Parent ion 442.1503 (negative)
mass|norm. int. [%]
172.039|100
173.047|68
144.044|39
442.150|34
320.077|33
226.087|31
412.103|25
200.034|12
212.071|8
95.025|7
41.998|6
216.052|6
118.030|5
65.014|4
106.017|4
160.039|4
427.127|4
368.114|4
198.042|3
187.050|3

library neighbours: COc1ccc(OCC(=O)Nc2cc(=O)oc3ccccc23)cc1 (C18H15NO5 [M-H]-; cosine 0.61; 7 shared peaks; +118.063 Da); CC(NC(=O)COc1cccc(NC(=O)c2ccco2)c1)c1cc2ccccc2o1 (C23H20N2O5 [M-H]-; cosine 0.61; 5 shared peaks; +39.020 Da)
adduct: [M-H]-
candidate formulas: C18H26ClN5O6 (+0.9 ppm), C24H21N5O4 (-4.0 ppm), C17H35ClN3O2PS2 (-4.8 ppm); 100 CHNOPSFCl formulas within 5 ppm
formula: C24H21N5O4
class: Diphenylmethanes
smiles: C(=O)(NC(c1ccc(OC)cc1)c1ccc(OC)cc1)c1cnc(-c2cccnn2)[nH]c1=O
instrument: Orbitrap ID-X
collision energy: 45% (normalized)
